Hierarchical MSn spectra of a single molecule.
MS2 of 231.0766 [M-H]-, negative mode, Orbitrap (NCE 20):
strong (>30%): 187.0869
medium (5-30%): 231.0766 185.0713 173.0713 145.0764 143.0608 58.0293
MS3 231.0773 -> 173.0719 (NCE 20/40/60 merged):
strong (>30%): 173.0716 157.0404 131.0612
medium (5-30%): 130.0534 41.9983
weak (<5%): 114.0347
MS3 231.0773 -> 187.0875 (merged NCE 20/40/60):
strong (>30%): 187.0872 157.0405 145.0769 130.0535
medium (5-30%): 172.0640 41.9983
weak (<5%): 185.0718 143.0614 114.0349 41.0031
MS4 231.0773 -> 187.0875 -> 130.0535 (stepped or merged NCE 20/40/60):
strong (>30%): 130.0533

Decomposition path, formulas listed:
C12H11N2O3- -(C2H2O2)-> C10H9N2O-
C12H11N2O3- -(CO2)-> C11H11N2O- -(C3H5O)-> C8H6N2-
Top-ranked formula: C12H12N2O3
Report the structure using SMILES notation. CC(=O)Nc1cccc2c1ccn2CC(=O)O
